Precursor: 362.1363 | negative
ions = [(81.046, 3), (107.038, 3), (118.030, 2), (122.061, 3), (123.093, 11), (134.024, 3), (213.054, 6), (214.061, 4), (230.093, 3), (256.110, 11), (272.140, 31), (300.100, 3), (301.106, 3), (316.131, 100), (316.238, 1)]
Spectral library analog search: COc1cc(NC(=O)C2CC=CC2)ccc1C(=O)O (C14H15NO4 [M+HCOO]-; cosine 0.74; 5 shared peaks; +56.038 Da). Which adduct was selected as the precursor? [M+HCOO]-. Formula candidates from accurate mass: C16H25ClFNS (+0.2 ppm), C16H19N3O4 (+1.7 ppm), C17H20FN3S (+6.0 ppm); 41 CHNOPSFCl formulas within 10 ppm. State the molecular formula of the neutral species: C16H19N3O4. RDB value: 9. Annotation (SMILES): C(=O)(Nc1ccc(C(=O)O)c(OC)c1)c1cn(C(C)C)nc1C. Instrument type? Bruker timsTOF Pro 2. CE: stepped 20/40/60 eV. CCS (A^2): 188.7.
